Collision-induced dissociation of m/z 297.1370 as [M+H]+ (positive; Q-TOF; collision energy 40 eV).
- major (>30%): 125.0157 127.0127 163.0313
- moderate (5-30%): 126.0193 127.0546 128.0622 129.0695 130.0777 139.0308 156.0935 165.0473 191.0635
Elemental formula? C15H21ClN2O2
Substructure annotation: urea, benzene ring, aryl chloride
What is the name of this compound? 1-{[4-(3-chlorophenyl)oxan-4-yl]methyl}-3-ethylurea
Give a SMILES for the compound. CCNC(=O)NCC1(c2cccc(Cl)c2)CCOCC1
